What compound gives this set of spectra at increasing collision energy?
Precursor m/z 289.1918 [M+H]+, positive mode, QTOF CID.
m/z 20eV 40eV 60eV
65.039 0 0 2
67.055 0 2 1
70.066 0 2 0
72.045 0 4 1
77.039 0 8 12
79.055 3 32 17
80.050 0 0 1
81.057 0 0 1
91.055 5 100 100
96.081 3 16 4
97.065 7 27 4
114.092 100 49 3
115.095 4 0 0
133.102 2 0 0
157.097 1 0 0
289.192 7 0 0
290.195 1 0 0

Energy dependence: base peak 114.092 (C6H12NO+) at low CE -> 91.055 (C7H7+) at high CE.
Candidate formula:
C17H24N2O2
Any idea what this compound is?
3-{7-oxabicyclo[2.2.1]heptan-2-yl}-1-(1-phenylbutyl)urea
Write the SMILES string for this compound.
CCCC(NC(=O)NC1CC2CCC1O2)c1ccccc1
